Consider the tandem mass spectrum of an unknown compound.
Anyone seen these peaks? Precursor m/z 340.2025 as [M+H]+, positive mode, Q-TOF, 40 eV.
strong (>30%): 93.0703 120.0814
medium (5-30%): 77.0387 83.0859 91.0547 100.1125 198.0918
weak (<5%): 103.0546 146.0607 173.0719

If [M+H]+ is correct, the neutral compound is 340.2025 - 1.0073 = 339.1952 Da.
Of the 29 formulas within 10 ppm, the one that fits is C20H25N3O2 (+1.6 ppm, RDBE 10).
Working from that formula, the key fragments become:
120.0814 C8H10N+, loss of C12H16N2O2
100.1125 C6H14N+, loss of C14H12N2O2
93.0703 C7H9+, loss of C13H17N3O2
91.0547 C7H7+, loss of C13H19N3O2; benzyl/tropylium
83.0859 C6H11+, loss of C14H15N3O2
Suggested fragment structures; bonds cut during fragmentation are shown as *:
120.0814 *Cc1ccc(CN*)cc1
100.1125 *NCC1CCCC1
83.0859 *CC1CCCC1
Structure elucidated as C(NC(=O)NCC1CCCC1)c1ccc(Cn2ccccc2=O)cc1; its formula is C20H25N3O2.
